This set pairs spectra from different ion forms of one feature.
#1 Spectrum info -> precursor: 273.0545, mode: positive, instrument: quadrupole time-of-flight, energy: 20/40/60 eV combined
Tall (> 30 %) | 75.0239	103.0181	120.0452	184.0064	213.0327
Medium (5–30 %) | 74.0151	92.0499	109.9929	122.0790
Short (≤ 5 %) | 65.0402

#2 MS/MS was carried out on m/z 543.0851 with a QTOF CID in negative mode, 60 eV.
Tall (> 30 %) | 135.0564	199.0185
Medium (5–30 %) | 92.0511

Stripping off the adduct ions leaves 272.0472 from 273.0545 as [M+H]+; 272.0462 from 543.0851 as [2M-H]-.
1. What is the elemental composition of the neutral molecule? C10H12N2O5S
2. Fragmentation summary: from the [2M-H]- precursor, 199.0185 C7H7N2O3S-; 92.0511 C6H6N-
3. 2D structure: NC(=O)c1ccc(S(=O)(=O)NCCC(=O)O)cc1
